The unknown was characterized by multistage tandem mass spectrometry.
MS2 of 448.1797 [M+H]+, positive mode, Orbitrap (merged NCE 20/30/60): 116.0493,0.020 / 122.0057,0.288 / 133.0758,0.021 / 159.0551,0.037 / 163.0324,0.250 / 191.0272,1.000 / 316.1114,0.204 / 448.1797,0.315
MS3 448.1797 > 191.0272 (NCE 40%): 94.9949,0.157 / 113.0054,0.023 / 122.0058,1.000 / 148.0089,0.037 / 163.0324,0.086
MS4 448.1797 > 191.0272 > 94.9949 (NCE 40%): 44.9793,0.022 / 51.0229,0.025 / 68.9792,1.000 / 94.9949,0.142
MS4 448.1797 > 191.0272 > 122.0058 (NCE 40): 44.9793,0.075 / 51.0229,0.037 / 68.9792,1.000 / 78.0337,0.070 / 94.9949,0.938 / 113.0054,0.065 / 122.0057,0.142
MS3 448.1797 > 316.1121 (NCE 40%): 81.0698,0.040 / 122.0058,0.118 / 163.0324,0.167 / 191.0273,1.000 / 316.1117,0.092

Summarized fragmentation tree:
C24H26N5O2S+ -(C15H19N3O)-> C9H7N2OS+
Formula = C24H25N5O2S
Smiles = Cc1ccccc1-c1noc(CC2CCCN(C(=O)c3cc(-c4cccs4)nn3C)C2)n1
